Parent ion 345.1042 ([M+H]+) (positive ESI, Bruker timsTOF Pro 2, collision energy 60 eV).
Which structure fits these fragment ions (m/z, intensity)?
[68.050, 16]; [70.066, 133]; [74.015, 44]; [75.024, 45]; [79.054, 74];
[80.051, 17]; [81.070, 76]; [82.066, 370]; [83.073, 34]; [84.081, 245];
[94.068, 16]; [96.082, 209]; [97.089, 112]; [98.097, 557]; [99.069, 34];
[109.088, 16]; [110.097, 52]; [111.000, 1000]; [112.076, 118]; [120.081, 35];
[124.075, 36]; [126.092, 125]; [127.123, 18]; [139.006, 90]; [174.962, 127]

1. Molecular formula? C15H21ClN2O3S
2. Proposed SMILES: CNCC1CCCN(C(=O)CS(=O)(=O)c2ccc(Cl)cc2)C1
3. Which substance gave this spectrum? 2-(4-chlorobenzenesulfonyl)-1-{3-[(methylamino)methyl]piperidin-1-yl}ethan-1-one
